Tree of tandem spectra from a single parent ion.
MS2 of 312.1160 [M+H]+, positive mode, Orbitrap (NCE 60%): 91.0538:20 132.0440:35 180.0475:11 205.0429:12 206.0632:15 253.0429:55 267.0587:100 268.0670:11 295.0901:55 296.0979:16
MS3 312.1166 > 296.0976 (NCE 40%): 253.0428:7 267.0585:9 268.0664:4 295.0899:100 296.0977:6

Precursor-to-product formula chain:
C17H18N3OS+ -(H2N)-> C17H16N2OS+
Q: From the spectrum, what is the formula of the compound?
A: C17H17N3OS
Q: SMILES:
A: Nn1c(Cc2ccccc2)nc2sc3c(c2c1=O)CCCC3
